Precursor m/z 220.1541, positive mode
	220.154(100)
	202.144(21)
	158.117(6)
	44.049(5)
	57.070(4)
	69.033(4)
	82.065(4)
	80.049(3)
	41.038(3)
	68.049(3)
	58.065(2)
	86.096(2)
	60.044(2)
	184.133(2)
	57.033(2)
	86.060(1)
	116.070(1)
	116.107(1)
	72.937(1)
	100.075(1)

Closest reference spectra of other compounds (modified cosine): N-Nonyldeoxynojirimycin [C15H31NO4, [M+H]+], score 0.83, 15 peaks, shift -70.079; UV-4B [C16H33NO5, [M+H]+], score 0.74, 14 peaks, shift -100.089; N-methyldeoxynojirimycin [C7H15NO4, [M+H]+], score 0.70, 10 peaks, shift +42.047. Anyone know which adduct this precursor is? [M+H]+. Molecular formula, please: C10H21NO4. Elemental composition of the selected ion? C10H22NO4+. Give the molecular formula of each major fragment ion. 202.144 C10H20NO3+; 158.117 C8H16NO2+; 69.033 C4H5O+; 57.070 C4H9+; 44.049 C2H6N+. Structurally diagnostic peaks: 57.070 = butyl cation. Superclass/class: Organoheterocyclic compounds > Piperidines. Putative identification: Miglustat. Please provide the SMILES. CCCCN1CC(O)C(O)C(O)C1CO. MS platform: Orbitrap ID-X, MSn scans merged into one pseudo-MS2. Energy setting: merged NCE 15/20/40/45/60.
